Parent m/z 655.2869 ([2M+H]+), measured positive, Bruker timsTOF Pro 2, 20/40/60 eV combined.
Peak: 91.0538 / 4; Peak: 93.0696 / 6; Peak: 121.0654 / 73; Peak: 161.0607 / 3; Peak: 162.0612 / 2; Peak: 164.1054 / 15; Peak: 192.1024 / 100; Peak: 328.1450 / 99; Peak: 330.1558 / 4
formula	C18H18FN3O2
smiles	c1(C#N)c(F)cccc1NCc1cccc(OCC(=O)N(C)C)c1
name	2-(3-{[(2-cyano-3-fluorophenyl)amino]methyl}phenoxy)-N,N-dimethylacetamide
